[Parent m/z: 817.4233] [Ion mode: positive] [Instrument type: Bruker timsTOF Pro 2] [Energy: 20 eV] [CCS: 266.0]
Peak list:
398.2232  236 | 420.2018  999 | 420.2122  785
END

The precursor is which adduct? [2M+Na]+
Calculate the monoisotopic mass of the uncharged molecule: 397.2166
Molecular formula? C23H28FN3O2
